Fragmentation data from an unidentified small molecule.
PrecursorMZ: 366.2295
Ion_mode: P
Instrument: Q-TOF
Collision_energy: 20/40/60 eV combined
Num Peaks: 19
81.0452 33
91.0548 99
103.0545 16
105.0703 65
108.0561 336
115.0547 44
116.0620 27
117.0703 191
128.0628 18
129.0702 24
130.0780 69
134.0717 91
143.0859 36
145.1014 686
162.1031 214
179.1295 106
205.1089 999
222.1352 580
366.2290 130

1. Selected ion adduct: [M+H]+
2. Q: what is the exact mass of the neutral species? 365.2216
3. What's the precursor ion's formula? C21H28N5O+
4. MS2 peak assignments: 222.1352 C10H16N5O+, 205.1089 C10H13N4O+, 145.1014 C11H13+
5. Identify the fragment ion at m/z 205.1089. C10H13N4O+
6. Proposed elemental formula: C21H27N5O
7. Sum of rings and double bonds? 11
8. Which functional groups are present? aniline nitrogen; urea; benzene ring; piperidine
9. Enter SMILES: CC1CCC(NC(=O)NC2CCN(c3cccnn3)CC2)c2ccccc21
